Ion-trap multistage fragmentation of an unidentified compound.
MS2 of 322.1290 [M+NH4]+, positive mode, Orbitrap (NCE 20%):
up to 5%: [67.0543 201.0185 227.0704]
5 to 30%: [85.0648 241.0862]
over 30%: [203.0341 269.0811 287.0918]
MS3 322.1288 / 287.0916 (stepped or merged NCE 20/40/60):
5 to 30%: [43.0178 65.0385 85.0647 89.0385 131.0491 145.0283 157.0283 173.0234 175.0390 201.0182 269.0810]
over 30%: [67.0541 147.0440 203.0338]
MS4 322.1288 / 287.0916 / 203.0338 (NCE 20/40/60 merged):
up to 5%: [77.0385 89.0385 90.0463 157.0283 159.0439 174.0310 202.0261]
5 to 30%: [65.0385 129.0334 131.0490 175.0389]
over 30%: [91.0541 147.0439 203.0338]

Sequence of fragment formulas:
C16H20NO6+, minus H5NO gives C16H15O5+, minus C5H8O gives C11H7O4+
{"formula": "C16H16O6", "class": "Coumarins and derivatives / Furanocoumarins", "np_class": "Shikimates and Phenylpropanoids / Coumarins / Furocoumarins", "smiles": "CC(C)(O)C(O)COc1c2occc2cc2ccc(=O)oc12", "name": "Heraclenol", "reported_from": "Skimmia laureola, Rhadinothamnus rudis, Metrodorea flavida and 8 more"}
